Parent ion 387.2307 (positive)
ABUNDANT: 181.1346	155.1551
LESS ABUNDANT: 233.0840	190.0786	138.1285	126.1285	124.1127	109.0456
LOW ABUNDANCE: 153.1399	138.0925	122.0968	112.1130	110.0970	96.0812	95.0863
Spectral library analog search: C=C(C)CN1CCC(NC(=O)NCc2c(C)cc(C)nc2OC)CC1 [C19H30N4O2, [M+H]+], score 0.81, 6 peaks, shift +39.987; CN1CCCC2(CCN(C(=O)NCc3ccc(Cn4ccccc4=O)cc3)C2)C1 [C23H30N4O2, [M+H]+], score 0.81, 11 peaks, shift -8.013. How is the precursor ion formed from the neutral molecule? [M+H]+. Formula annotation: C20H27FN6O. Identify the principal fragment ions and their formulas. 233.0840 C11H10FN4O+, 190.0786 C10H9FN3+, 181.1346 C10H17N2O+, 155.1551 C9H19N2+, 138.1285 C9H16N+, 126.1285 C8H16N+, 124.1127 C8H14N+, 109.0456 C7H6F+. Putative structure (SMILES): CN1CCCC2(CCN(C(=O)NCc3ncn(Cc4cccc(F)c4)n3)C2)C1. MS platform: Bruker timsTOF Pro 2. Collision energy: 40 eV. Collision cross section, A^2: 188.2.
